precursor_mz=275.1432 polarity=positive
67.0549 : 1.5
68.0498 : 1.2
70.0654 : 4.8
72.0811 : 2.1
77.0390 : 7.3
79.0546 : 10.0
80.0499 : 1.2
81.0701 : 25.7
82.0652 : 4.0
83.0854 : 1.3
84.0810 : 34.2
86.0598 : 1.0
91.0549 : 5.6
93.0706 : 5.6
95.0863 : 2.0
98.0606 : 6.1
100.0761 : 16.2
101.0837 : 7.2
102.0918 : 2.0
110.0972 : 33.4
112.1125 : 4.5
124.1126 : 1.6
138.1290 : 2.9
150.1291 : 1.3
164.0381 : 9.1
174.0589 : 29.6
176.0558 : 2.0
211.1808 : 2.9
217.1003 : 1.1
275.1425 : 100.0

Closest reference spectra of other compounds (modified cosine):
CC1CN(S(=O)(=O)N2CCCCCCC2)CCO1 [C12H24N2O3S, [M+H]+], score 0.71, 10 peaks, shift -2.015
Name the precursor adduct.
[M+H]+
Which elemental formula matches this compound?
C12H22N2O3S
Proposed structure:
CC1CN(S(=O)(=O)N2CC3CCCC3C2)CCO1
Which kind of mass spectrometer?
Bruker timsTOF Pro 2
Which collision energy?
20/40/60 eV combined
Collision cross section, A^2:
159.7
